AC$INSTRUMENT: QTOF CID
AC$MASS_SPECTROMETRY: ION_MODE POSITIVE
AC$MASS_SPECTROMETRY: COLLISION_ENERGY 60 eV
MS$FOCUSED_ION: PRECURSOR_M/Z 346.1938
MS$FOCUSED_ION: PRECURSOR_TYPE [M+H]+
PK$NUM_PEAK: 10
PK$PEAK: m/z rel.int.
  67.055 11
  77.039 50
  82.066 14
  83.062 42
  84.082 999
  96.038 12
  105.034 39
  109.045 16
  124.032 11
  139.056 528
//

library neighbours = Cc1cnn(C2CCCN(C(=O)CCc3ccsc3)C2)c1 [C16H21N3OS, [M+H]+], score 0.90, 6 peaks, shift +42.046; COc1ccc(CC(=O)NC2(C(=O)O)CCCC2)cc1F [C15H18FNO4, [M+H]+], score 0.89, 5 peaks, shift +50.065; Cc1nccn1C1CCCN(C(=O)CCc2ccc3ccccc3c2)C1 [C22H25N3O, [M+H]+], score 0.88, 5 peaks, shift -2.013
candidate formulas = C18H29ClFNO2 (-1.6 ppm), C20H28NO2P (+2.2 ppm), C19H24FN3O2 (+3.7 ppm), C14H25ClFN7 (+6.2 ppm); 37 CHNOPSFCl formulas within 10 ppm
formula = C19H24FN3O2
diagnostic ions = 84.082 = tetrahydropyridinium (piperidine type)
groups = amide, methoxy, benzene ring, piperidine, imidazole, aryl fluoride
smiles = COc1ccc(CCC(=O)N2CCCC(n3ccnc3C)C2)cc1F
name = 3-(3-fluoro-4-methoxyphenyl)-1-[3-(2-methyl-1H-imidazol-1-yl)piperidin-1-yl]propan-1-one
